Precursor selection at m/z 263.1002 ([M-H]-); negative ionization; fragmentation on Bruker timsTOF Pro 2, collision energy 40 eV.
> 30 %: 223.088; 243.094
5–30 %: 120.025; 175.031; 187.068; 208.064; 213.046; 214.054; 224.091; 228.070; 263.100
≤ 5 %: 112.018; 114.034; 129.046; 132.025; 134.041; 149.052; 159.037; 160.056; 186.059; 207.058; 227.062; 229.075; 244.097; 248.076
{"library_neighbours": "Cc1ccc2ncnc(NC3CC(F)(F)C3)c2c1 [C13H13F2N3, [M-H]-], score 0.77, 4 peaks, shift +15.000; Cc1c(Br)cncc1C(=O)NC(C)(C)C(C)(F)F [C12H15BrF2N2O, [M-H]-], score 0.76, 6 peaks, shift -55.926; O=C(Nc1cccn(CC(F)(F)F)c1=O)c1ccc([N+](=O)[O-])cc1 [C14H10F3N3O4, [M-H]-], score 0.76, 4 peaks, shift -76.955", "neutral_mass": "264.1074", "candidate_formulas": "C14H14F2N2O (+0.2 ppm), C11H21ClN2OS (+4.4 ppm), C9H17FN4O2S (+7.0 ppm), C8H16F4N2O3 (-8.4 ppm); 18 CHNOPSFCl formulas within 10 ppm", "formula": "C14H14F2N2O", "precursor_ion": "C14H13F2N2O-", "fragments": "243.094 C14H12FN2O-; 228.070 C13H9FN2O-; 223.088 C14H11N2O-", "smiles": "CCc1nc(-c2ccc(C(F)F)cc2)[nH]c(=O)c1C"}
